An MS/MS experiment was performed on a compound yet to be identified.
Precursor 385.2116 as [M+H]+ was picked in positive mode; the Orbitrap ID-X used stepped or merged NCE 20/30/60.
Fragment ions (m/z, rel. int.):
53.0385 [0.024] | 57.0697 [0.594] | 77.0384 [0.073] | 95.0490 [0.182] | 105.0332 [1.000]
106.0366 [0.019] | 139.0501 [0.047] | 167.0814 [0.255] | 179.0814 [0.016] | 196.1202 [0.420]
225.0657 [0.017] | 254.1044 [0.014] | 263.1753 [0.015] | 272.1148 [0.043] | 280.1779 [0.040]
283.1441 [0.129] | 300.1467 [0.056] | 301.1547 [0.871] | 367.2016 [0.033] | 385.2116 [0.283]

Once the [M+H]+ adduct is accounted for, M = 385.2116 - 1.0073 = 384.2043 Da.
30 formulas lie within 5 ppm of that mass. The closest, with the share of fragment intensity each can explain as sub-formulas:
C22H28N2O4 -1.5 ppm, 100%
C15H25FN8O3 +2.5 ppm, 98%
C15H28N8O2S -3.3 ppm, 98%
The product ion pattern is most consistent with C22H28N2O4 (mass error -1.5 ppm, RDBE 10).
Peak-by-peak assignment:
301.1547 C17H21N2O3+, loss of C5H8O
300.1467 C17H20N2O3+, loss of C5H9O
283.1441 C17H19N2O2+, loss of C5H10O2
280.1779 C15H24N2O3+, loss of C7H5O
272.1148 C15H16N2O3+, loss of C7H13O
196.1202 C10H16N2O2+, loss of C12H13O2
105.0332 C7H5O+, loss of C15H24N2O3; benzoyl
77.0384 C6H5+, loss of C16H24N2O4; phenyl
57.0697 C4H9+, loss of C18H20N2O4; butyl cation
ID: CCOc1cc(NC(=O)C(C)(C)C)c(OCC)cc1NC(=O)c1ccccc1  FORMULA: C22H28N2O4
